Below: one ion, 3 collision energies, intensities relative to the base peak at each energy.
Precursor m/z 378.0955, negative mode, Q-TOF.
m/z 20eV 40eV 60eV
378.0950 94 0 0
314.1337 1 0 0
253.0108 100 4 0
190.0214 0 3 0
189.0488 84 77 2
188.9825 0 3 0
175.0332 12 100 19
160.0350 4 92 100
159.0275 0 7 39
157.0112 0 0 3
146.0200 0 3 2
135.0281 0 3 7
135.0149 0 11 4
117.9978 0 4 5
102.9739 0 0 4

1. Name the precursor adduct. [M-H]-
2. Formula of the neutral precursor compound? C17H21N3O3S2
3. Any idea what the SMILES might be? O=C(CS(=O)(=O)Cc1nnc(-c2ccccc2)s1)NC1CCCCC1
